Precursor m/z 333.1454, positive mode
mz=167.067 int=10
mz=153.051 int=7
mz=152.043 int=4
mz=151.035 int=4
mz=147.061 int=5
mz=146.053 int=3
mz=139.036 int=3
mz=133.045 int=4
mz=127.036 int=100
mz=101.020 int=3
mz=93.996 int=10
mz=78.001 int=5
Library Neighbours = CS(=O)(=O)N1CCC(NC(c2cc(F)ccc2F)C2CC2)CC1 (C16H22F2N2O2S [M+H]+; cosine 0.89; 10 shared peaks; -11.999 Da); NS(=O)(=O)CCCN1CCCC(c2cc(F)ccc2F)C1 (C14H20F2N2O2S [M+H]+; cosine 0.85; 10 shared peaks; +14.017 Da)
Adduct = [M+H]+
Neutral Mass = 332.1370
Candidate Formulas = C15H22F2N2O2S (+3.4 ppm), C11H22F2N2O7 (-4.2 ppm), C10H20F4N6S (-7.5 ppm), C9H23Cl2FN8 (-7.7 ppm); 58 CHNOPSFCl formulas within 10 ppm
Formula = C15H22F2N2O2S
Precursor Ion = C15H23F2N2O2S+
Smiles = C1CCC(c2cc(F)ccc2F)CN1S(=O)(=O)N(C)C(C)C
Instrument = Bruker timsTOF Pro 2
Collision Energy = 60 eV
Ccs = 173.0
